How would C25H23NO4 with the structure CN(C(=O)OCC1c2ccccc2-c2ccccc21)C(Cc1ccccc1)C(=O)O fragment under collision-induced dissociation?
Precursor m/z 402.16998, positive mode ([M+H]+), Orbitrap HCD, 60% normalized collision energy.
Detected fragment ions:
W, <5%: m/z 103.05397 [C8H7+], 105.06956 [C8H9+]
M, 5-30%: m/z 119.07269 [C8H9N+]
S, >30%: m/z 134.09624 [C9H12N+], 178.07782 [C14H10+], 179.08556 [C14H11+]
